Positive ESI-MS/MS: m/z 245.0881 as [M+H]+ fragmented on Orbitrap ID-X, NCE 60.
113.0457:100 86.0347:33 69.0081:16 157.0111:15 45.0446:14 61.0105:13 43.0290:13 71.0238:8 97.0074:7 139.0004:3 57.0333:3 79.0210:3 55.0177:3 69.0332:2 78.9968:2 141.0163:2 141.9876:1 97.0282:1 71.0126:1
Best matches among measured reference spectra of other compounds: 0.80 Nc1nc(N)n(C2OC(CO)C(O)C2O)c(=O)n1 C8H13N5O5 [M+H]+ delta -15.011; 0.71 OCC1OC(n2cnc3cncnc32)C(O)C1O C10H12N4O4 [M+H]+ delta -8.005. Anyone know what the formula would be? C8H12N4O5. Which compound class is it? Organic oxygen compounds > Organooxygen compounds > Carbohydrates and carbohydrate conjugates. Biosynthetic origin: Carbohydrates / Nucleosides. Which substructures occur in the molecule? alcohol. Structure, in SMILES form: Nc1ncn(C2OC(CO)C(O)C2O)c(=O)n1. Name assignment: 5-azacytidine. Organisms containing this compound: Streptomyces sparsogenes.
